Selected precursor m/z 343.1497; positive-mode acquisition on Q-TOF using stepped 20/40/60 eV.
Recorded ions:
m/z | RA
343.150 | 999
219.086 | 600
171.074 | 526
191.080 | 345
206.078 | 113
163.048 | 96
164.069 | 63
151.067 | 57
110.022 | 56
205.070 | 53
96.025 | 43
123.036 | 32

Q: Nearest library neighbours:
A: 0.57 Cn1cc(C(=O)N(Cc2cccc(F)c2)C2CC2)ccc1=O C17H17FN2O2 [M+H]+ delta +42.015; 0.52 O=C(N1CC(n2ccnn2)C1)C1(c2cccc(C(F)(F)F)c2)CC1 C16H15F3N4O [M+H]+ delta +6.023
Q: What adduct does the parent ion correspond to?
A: [M+H]+
Q: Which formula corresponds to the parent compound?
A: C14H17F3N6O
Q: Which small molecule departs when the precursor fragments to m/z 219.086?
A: C6H8N2O
Q: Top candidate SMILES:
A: FC(F)(F)Cc1nnc2n1CCN(Cc1noc(C3CCC3)n1)C2
